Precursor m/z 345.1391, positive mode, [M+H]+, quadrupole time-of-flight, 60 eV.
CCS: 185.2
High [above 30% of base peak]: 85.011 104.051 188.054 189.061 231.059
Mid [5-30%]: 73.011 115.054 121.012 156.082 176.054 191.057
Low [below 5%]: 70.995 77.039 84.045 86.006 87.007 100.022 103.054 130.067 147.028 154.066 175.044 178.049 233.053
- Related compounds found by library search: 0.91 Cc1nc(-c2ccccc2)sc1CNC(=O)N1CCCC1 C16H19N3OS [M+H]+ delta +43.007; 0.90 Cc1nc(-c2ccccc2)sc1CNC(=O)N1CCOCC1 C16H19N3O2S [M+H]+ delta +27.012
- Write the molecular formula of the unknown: C17H20N4O2S
- Enter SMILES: Cc1nc(-c2ccccc2)sc1CNC(=O)NCC(=O)NC1CC1
